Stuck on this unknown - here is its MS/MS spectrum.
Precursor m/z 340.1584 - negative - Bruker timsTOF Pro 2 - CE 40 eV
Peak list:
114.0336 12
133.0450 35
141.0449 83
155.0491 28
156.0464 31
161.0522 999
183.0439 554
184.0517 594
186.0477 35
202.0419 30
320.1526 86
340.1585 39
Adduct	[M-H]-
Formula	C18H20FN5O
Name	N-[(1-ethyl-3,5-dimethyl-1H-pyrazol-4-yl)methyl]-3-(2-fluorophenyl)-1H-pyrazole-4-carboxamide
Smiles	CCn1nc(C)c(CNC(=O)c2c[nH]nc2-c2ccccc2F)c1C
